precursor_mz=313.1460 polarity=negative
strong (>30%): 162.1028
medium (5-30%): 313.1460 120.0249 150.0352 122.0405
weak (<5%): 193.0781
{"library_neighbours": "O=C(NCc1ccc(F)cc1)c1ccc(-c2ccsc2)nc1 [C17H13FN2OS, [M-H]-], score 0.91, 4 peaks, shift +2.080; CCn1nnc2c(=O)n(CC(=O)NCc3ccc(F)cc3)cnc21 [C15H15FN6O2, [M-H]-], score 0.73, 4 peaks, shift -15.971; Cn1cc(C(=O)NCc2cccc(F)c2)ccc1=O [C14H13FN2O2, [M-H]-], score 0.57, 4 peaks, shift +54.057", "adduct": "[M-H]-", "formula": "C17H19FN4O", "precursor_ion": "C17H18FN4O-", "fragments": "193.0781 C10H10FN2O-; 162.1028 C9H12N3-; 122.0405 C7H5FN-", "smiles": "O=C(NCc1ccc(F)cc1)N1CCn2nc(C3CC3)cc2C1", "instrument": "Orbitrap ID-X", "collision_energy": "20% (normalized)"}
